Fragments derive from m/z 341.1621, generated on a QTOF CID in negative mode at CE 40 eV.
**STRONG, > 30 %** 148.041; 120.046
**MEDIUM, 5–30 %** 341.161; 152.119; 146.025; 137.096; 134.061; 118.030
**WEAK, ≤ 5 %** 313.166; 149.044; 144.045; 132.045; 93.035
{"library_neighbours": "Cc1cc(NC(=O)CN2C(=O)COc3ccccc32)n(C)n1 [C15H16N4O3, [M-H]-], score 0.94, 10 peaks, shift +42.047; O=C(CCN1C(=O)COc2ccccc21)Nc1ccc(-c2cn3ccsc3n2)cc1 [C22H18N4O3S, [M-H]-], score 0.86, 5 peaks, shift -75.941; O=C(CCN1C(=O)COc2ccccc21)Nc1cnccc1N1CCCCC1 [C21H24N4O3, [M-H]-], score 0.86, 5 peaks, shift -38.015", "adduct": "[M-H]-", "neutral_mass": "342.1692", "candidate_formulas": "C18H22N4O3 (+0.5 ppm), C18H30O2S2 (+1.9 ppm), C10H26N6O5S (+2.4 ppm), C12H24F2N4O5 (-6.1 ppm), C16H21F3N4O (+7.7 ppm); 48 CHNOPSFCl formulas within 10 ppm", "formula": "C18H22N4O3", "precursor_ion": "C18H21N4O3-", "fragments": "152.119 C8H14N3-, 148.041 C8H6NO2-, 120.046 C7H6NO-", "groups": "amide, lactam, benzene ring, pyrazole", "name": "N-(3-tert-butyl-1-methyl-1H-pyrazol-5-yl)-2-(3-oxo-3,4-dihydro-2H-1,4-benzoxazin-4-yl)acetamide", "smiles": "Cn1nc(C(C)(C)C)cc1NC(=O)CN1C(=O)COc2ccccc21"}
